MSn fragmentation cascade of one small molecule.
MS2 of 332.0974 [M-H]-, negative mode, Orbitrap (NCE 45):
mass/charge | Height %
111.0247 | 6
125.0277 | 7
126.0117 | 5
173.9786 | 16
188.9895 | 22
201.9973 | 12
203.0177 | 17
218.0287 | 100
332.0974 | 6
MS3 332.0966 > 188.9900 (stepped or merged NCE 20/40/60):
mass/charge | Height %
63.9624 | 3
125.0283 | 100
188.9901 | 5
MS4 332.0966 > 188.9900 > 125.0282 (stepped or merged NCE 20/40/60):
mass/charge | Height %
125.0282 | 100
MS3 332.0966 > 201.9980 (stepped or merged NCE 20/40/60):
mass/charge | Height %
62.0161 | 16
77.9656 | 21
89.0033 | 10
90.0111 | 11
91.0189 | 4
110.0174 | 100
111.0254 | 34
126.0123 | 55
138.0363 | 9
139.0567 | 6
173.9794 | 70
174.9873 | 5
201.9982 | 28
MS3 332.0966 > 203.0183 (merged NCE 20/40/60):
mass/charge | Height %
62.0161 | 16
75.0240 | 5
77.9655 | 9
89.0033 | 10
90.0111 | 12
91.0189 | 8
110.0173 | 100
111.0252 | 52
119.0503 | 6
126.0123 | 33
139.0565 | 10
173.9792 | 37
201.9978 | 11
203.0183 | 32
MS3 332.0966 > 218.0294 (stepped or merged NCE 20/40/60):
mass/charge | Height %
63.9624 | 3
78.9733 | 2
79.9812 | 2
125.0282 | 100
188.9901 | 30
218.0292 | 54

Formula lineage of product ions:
C14H19FNO5S- -(C8H15O2)-> C6H4FNO3S-
C14H19FNO5S- -(C7H14O2)-> C7H5FNO3S-
C14H19FNO5S- -(C6H11NO2)-> C8H8FO3S-
C14H19FNO5S- -(C6H10O2)-> C8H9FNO3S-
Q: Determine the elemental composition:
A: C14H20FNO5S
Q: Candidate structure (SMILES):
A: CCOc1ccc(S(=O)(=O)NCC2(O)CCOCC2)cc1F
